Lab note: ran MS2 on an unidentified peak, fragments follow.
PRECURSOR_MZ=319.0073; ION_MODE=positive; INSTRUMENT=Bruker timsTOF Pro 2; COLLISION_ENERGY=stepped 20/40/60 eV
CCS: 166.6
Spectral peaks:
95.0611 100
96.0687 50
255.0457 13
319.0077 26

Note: [M+H]+ assumed; M = 319.0073 - 1.0073 = 318.0000 Da.
Of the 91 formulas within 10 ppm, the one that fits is C12H12Cl2N2O2S (+1.2 ppm, RDBE 7).
How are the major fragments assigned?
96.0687 C5H8N2+, loss of C7H5Cl2O2S
95.0611 C5H7N2+, loss of C7H6Cl2O2S
Formula C12H12Cl2N2O2S - structure Cn1nccc1CS(=O)(=O)Cc1c(Cl)cccc1Cl.
